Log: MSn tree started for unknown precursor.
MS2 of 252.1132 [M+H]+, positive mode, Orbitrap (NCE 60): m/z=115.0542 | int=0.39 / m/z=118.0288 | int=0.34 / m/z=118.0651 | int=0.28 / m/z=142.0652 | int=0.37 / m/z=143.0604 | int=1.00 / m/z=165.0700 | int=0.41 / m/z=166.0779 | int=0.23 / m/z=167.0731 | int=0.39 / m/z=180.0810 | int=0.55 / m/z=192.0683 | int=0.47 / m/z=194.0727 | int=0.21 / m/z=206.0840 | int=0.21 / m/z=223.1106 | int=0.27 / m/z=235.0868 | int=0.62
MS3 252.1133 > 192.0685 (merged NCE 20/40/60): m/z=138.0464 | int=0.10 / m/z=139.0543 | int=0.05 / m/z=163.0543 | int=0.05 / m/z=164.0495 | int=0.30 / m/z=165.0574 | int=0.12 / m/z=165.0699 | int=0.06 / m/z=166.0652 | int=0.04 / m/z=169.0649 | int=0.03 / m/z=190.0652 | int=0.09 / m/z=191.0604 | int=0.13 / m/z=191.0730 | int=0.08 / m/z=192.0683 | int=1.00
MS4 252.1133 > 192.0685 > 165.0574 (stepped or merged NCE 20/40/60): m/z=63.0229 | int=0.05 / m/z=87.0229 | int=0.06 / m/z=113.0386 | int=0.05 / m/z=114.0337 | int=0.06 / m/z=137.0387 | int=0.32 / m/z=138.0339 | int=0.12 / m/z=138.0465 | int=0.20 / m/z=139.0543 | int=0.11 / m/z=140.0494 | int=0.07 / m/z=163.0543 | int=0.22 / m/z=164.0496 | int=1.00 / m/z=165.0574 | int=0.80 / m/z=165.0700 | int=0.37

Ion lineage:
C15H14N3O+ -(C2H6NO)-> C13H8N2+ -(CHN)-> C12H7N+
Elemental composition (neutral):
C15H13N3O
Which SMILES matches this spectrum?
Cc1ccc(-c2cc(-c3ccco3)nc(N)n2)cc1
